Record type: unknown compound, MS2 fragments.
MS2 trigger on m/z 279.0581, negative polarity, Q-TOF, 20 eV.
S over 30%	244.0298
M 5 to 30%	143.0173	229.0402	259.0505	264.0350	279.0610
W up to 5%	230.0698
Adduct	[M-H]-
Formula	C13H10F2N2O3
Smiles	COc1cc(F)c(NC(=O)c2ncccc2O)cc1F
